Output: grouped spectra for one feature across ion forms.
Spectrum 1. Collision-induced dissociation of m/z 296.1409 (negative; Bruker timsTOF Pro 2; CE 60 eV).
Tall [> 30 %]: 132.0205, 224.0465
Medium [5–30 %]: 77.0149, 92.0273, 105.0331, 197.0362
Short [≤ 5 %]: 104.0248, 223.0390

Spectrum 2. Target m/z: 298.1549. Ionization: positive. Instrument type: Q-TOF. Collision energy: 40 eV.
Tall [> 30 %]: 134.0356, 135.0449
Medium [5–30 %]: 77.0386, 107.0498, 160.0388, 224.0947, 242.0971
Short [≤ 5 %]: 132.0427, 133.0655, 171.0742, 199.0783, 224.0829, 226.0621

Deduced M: 297.1482 from 296.1409 as [M-H]-, 297.1476 from 298.1549 as [M+H]+.
1. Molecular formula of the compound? C17H19N3O2
2. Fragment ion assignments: from the [M-H]- precursor, 224.0465 C12H6N3O2-, 132.0205 C6H2N3O-, 105.0331 C7H5O-
3. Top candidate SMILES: COc1cccc(C(=O)Nc2cc(C#N)cn2C(C)(C)C)c1
